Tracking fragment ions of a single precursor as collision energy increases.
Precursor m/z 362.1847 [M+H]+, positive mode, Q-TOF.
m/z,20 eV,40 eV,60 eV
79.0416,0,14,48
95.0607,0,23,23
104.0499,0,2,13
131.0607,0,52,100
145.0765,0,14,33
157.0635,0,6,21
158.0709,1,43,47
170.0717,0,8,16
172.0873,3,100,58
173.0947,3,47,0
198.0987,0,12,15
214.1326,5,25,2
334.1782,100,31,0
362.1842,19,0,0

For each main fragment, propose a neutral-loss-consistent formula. 214.1326 C13H16N3+; 173.0947 C10H11N3+; 172.0873 C10H10N3+; 170.0717 C10H8N3+; 158.0709 C9H8N3+; 157.0635 C9H7N3+; 145.0765 C9H9N2+; 104.0499 C7H6N+. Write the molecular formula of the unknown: C18H19N9. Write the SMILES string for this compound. CC1(C)Cc2c(cnn2-c2ccncc2)CN(c2nccn3nnnc23)C1.
